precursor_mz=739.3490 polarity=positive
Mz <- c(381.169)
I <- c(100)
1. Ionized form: [2M+Na]+
2. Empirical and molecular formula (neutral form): C22H22N4O
3. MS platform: Bruker timsTOF Pro 2
4. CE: 40 eV
5. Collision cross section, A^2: 275.1
